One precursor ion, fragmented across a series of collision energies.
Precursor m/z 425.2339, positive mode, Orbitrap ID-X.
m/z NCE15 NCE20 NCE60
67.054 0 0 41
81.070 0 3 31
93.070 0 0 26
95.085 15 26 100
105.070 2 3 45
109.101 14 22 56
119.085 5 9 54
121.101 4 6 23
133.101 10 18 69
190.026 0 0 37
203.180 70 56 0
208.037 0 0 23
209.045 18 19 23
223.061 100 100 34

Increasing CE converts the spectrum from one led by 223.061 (C11H11O5+) to one led by 95.085 (C7H11+).
Ion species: [M+H-H2O]+
Assign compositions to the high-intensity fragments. 223.061 C11H11O5+, 209.045 C10H9O5+, 208.037 C10H8O5+, 203.180 C15H23+, 190.026 C10H6O4+, 133.101 C10H13+, 121.101 C9H13+, 119.085 C9H11+
Which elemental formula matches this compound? C26H34O6
Assigned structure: COc1cc2ccc(=O)oc2c(OC)c1OCC1C(C)=CCC2C(C)(C)C(O)CCC12C
Isolated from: Achillea pseudopectinata, Achillea ochroleuca
